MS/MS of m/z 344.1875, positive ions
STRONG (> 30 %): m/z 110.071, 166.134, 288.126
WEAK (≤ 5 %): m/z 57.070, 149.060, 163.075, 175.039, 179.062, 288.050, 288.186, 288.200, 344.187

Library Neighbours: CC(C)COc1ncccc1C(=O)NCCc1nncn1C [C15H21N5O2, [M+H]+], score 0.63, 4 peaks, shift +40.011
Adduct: [M+H]+
Neutral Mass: 343.1808
Formula: C18H22FN5O
Smiles: Cc1cc(-c2noc(C(C)Nc3cnn(C(C)(C)C)c3)n2)ccc1F
Instrument: Orbitrap ID-X
Collision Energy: NCE 20%
